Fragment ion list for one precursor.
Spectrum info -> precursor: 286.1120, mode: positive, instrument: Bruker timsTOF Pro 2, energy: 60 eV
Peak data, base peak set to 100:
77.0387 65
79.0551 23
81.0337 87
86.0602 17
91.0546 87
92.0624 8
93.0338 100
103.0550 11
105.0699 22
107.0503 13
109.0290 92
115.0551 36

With [M+H]+ as the ion type, we get M = 286.1120 - 1.0073 = 285.1047.
Mass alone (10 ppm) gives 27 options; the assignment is C13H19NO4S, error +4.4 ppm, RDBE 5.
Fragment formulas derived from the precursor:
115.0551 C9H7+, loss of C4H13NO4S
107.0503 C7H7O+, loss of C6H13NO3S
105.0699 C8H9+, loss of C5H11NO4S
103.0550 C8H7+, loss of C5H13NO4S
93.0338 C6H5O+, loss of C7H15NO3S
91.0546 C7H7+, loss of C6H13NO4S
86.0602 C4H8NO+, loss of C9H12O3S
79.0551 C6H7+, loss of C7H13NO4S
77.0387 C6H5+, loss of C7H15NO4S; phenyl
Bond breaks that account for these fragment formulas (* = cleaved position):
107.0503 *COc1ccc(*)cc1
93.0338 *Oc1ccc(*)cc1
86.0602 *N1CCOCC1
79.0551 *c1ccc(*)cc1
Solution: 4-(4-propoxybenzenesulfonyl)morpholine (C13H19NO4S), SMILES CCCOc1ccc(S(=O)(=O)N2CCOCC2)cc1.
